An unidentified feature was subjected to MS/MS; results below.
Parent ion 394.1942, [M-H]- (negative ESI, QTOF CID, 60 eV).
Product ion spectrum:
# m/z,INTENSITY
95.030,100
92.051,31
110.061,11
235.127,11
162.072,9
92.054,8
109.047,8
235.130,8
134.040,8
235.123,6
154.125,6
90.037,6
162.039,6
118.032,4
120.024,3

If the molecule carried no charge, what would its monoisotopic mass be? 395.2009. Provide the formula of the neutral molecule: C23H26FN3O2. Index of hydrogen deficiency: 12. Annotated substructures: amide; urea; benzene ring; piperidine; aryl fluoride. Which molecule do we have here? N4-cyclopropyl-N4-[(4-fluorophenyl)methyl]-N1-phenylpiperidine-1,4-dicarboxamide. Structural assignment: Fc1ccc(CN(C(=O)C2CCN(C(=O)Nc3ccccc3)CC2)C2CC2)cc1.
